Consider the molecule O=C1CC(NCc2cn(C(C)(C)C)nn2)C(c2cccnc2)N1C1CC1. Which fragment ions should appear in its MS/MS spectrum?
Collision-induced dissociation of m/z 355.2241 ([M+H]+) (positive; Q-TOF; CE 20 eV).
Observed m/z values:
Dominant (30-100%) at m/z 201.103 [C12H13N2O+], 299.162 [C15H19N6O+], 355.225 [C19H27N6O+].
Intermediate (5-30%) at m/z 99.067 [C3H7N4+], 110.097, 155.130 [C7H15N4+], 171.093 [C11H11N2+], 173.108 [C11H13N2+], 218.130 [C12H16N3O+], 271.156.
Minor (0-5%) at m/z 230.129 [C13H16N3O+], 257.152 [C13H17N6+].
Collision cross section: 191.4
